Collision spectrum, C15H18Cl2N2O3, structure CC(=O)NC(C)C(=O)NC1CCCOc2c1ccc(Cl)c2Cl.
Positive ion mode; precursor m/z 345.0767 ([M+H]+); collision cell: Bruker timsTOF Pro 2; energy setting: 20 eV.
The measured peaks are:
s (>30%):
215.003
m (5-30%):
114.056,180.034
w (<5%):
86.061,131.082,179.026
